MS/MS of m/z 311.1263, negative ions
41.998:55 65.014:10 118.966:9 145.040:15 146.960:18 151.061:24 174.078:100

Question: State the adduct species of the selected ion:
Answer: [M-H]-
Question: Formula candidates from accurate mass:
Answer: C15H16N6O2 (+0.3 ppm), C10H17ClN10 (+3.1 ppm), C14H20N2O6 (+4.6 ppm); 23 CHNOPSFCl formulas within 5 ppm
Question: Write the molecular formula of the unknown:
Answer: C15H16N6O2
Question: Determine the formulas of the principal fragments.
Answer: 65.014 C3HN2-, 41.998 CNO-
Question: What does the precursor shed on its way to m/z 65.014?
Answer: C12H14N4O2
Question: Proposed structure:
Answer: N(CCNC(=O)c1ccco1)c1cc(-n2ccnc2C)ncn1
Question: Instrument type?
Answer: Orbitrap ID-X
Question: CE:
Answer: NCE 60%
